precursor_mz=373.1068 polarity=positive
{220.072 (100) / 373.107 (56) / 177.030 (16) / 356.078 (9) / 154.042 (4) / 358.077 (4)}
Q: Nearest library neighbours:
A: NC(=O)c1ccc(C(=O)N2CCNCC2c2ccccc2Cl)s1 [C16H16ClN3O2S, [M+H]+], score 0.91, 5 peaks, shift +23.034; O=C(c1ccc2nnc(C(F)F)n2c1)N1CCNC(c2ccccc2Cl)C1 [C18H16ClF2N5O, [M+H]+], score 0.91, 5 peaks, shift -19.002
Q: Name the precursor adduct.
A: [M+H]+
Q: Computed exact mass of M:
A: 372.0989
Q: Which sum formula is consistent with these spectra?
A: C18H17ClN4O3
Q: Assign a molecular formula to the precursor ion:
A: C18H18ClN4O3+
Q: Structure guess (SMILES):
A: O=C1COc2ncc(C(=O)N3CCNC(c4ccccc4Cl)C3)cc2N1
Q: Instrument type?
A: Bruker timsTOF Pro 2
Q: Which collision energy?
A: 20 eV
Q: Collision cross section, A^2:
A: 194.2
